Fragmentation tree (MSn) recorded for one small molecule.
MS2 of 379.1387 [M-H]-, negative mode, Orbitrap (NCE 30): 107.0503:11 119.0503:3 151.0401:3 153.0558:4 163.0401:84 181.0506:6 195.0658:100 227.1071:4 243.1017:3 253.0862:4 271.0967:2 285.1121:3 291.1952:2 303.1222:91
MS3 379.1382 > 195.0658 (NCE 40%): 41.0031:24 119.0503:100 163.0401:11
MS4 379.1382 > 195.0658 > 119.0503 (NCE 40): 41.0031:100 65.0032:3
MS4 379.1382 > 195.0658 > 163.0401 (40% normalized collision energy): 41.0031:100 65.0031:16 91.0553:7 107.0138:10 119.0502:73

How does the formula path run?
C19H23O8- -(C9H12O4)-> C10H11O4- -(C2H4O3)-> C8H7O-
C19H23O8- -(C9H12O4)-> C10H11O4- -(CH4O)-> C9H7O3-
Formula	C19H24O8
Smiles	COC(=O)c1c(C)cc(OC2=C(C)C(=O)C(O)C(C)(OC)C2O)c(C)c1O
Name	methyl 4-(4,6-dihydroxy-5-methoxy-2,5-dimethyl-3-oxocyclohexen-1-yl)oxy-2-hydroxy-3,6-dimethylbenzoate
